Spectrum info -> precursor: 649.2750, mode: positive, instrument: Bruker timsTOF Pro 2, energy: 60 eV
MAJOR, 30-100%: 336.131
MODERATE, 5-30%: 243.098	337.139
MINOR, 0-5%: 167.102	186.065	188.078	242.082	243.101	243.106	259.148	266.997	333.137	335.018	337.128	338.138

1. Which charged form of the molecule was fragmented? [2M+Na]+
2. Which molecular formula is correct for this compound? C17H19N3O3
3. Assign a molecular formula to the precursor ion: C34H38N6NaO6+
4. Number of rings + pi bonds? 10
5. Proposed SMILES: CC(Oc1ccccc1)C(=O)N1CCc2c(ncn(C)c2=O)C1
